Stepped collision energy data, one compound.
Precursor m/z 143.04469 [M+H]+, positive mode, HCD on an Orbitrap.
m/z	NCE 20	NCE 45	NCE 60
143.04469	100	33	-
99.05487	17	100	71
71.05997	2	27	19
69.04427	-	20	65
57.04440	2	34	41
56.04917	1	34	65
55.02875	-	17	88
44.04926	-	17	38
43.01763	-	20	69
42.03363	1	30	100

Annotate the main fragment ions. 99.05487 C4H7N2O+; 71.05997 C3H7N2+; 69.04427 C3H5N2+; 57.04440 C2H5N2+; 55.02875 C2H3N2+. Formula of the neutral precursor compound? C5H6N2O3. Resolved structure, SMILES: Cn1c(C(=O)O)c[nH]c1=O.
